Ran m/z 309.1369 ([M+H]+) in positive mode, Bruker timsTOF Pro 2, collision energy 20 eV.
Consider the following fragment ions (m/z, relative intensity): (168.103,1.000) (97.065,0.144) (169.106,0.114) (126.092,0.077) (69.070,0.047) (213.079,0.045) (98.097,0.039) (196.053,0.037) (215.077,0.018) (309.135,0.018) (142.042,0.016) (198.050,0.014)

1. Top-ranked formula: C16H21ClN2O2
2. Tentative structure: Cc1ccc(NC(=O)CCNC(=O)C2CCCC2)cc1Cl
